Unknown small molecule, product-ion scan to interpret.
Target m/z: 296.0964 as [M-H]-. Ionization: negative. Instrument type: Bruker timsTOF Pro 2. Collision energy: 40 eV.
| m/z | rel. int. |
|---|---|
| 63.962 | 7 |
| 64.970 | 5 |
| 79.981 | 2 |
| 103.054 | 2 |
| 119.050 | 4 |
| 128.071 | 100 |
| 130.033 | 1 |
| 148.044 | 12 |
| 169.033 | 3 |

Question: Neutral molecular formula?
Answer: C14H19NO4S
Question: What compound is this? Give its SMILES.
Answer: O=C(O)C1CCN(S(=O)(=O)CCc2ccccc2)CC1
